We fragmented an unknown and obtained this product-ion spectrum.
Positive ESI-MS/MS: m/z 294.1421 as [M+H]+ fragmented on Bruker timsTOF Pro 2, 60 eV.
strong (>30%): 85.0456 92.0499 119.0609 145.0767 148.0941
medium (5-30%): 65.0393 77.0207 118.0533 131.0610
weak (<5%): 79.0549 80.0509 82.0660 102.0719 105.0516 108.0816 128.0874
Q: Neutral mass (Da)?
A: 293.1340
Q: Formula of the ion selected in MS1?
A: C15H18F2N3O+
Q: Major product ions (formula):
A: 148.0941 C7H12F2N+, 119.0609 C7H7N2+, 92.0499 C6H6N+, 85.0456 C5H6F+, 77.0207 C3H3F2+
Q: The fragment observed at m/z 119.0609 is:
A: C7H7N2+
Q: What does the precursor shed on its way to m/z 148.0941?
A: C8H6N2O
Q: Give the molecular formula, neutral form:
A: C15H17F2N3O
Q: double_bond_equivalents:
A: 8
Q: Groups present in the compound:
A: amide, benzene ring, imidazole
Q: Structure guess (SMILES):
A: CC(C(=O)N1CC(CC(F)F)C1)n1cnc2ccccc21
Q: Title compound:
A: 2-(1H-1,3-benzodiazol-1-yl)-1-[3-(2,2-difluoroethyl)azetidin-1-yl]propan-1-one
